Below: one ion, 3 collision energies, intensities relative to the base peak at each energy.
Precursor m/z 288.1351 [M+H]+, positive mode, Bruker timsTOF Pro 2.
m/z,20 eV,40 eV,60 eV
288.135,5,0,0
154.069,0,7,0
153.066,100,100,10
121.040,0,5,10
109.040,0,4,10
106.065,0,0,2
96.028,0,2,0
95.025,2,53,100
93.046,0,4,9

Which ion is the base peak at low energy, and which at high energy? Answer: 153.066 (C7H9N2O2+) and 95.025 (C4H3N2O+), respectively.
FORMULA	C15H17N3O3
SMILES	C1CN(C(=O)c2ccn(CCOC)n2)c2ccccc2O1
